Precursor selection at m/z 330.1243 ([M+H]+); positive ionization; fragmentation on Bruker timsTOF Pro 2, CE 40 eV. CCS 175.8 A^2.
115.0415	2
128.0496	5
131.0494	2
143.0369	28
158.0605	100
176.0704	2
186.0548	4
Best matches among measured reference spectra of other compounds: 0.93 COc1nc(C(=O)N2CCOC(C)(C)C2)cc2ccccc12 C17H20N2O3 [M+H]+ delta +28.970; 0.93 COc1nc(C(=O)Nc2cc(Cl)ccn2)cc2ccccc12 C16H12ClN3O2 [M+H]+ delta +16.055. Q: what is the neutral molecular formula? C20H15N3O2. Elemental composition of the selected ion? C20H16N3O2+. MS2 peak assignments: 186.0548 C11H8NO2+, 158.0605 C10H8NO+, 143.0369 C9H5NO+, 128.0496 C9H6N+. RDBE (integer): 15. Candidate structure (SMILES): COc1nc(C(=O)Nc2ccc3ccccc3n2)cc2ccccc12.
